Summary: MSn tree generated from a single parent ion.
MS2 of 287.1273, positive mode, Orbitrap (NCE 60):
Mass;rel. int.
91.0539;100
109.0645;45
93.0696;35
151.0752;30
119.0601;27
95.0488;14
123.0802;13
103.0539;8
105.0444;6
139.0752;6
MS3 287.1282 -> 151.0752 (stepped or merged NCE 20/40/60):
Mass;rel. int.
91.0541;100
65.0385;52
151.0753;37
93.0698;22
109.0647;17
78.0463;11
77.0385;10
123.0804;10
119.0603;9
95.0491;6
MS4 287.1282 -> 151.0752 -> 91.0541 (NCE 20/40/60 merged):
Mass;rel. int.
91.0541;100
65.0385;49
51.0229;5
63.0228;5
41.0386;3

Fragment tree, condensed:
C17H19O4+ -(C8H8O2)-> C9H11O2+ -(C2H4O2)-> C7H7+
Question: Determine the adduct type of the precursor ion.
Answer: [M+H]+
Question: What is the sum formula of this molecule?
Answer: C17H18O4
Question: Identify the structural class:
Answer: Phenylpropanoids and polyketides / Linear 1,3-diarylpropanoids
Question: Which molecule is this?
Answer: Cochinchinenin A
Question: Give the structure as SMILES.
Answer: COc1cccc(OC)c1CCC(=O)c1ccc(O)cc1
